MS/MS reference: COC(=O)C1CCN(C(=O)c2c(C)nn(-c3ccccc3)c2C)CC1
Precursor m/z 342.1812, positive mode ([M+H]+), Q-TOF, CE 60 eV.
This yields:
Tall	77.0389 [C6H5+] 103.0546 104.0499 [C7H6N+] 106.0659 [C7H8N+] 118.0657 130.0660 144.0810 156.0687 [C10H8N2+] 199.0869 [C12H11N2O+]
Medium	67.0183 [C4H3O+] 67.0544 [C5H7+] 117.0577 127.0548 128.0497 128.0625 133.0769 154.0661 [C11H8N+] 159.0627 172.0764
CCS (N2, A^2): 188.5
